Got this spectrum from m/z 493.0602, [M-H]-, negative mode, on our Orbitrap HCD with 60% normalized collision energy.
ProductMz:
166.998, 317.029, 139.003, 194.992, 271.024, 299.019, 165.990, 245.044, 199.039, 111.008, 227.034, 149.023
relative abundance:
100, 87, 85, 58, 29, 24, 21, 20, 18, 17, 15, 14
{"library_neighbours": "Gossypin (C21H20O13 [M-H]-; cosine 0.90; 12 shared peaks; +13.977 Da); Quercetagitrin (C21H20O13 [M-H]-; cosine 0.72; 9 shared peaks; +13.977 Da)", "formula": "C21H18O14", "fragments": "317.029 C15H9O8-; 299.019 C15H7O7-; 271.024 C14H7O6-; 149.023 C8H5O3-; 139.003 C6H3O4-; 111.008 C5H3O3-", "class": "Phenylpropanoids and polyketides > Flavonoids", "smiles": "O=C(O)C1OC(Oc2c(O)cc(O)c3c(=O)c(O)c(-c4ccc(O)c(O)c4)oc23)C(O)C(O)C1O", "name": "Hibifolin", "main_family": "Malvaceae"}
